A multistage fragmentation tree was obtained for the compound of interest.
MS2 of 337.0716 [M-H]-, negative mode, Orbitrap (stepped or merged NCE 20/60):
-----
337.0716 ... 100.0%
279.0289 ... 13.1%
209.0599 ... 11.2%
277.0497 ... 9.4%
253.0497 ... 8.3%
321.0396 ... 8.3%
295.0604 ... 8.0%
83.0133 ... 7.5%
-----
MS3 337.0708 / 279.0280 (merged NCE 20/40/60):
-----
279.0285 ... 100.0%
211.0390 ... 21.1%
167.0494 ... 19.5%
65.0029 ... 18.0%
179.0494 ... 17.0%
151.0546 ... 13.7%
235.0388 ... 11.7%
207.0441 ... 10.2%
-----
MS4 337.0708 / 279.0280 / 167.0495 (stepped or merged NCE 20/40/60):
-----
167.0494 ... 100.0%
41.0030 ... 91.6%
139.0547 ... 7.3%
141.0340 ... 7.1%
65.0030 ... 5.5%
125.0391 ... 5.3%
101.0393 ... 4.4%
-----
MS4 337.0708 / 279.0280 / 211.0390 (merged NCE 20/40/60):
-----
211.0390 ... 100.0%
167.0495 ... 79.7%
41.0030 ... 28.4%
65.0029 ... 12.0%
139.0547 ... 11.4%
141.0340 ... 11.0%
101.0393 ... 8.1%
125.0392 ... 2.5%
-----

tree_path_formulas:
C19H13O6-, minus C3H6O gives C16H7O5-, minus C3O2 gives C13H7O3-
State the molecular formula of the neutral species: C19H14O6. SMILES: CC(=O)c1c(O)c(C(C)=O)c2oc(=O)cc(-c3ccccc3)c2c1O.
